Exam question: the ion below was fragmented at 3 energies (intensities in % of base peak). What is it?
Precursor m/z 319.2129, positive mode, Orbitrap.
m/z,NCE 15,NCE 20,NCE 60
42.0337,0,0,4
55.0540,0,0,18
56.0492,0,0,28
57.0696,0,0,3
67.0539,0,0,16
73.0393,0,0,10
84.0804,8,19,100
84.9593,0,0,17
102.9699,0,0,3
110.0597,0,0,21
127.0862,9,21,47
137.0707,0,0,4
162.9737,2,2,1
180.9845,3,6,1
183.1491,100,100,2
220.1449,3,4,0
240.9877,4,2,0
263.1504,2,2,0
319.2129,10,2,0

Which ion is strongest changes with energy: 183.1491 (C10H19N2O+) at the low end, 84.0804 (C5H10N+) at the high end.
- State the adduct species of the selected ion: [M+H]+
- List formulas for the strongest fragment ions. 183.1491 C10H19N2O+; 127.0862 C6H11N2O+; 110.0597 C6H8NO+; 84.0804 C5H10N+; 73.0393 C2H5N2O+; 67.0539 C5H7+; 56.0492 C3H6N+; 55.0540 C4H7+
- Identify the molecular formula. C17H26N4O2
- Proposed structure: CC(C)(C)NC(=O)N1CCC(COc2ccc(C3CC3)nn2)C1
- Compound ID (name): N-tert-butyl-3-{[(6-cyclopropylpyridazin-3-yl)oxy]methyl}pyrrolidine-1-carboxamide
